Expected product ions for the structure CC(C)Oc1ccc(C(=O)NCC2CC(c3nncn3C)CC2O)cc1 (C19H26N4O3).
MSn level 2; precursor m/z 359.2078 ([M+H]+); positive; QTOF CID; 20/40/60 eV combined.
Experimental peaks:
strong (>30%): 121.0291 359.2088
medium (5-30%): 93.0339 162.1033 163.0763 179.1296 341.1983
CCS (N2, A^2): 195.1
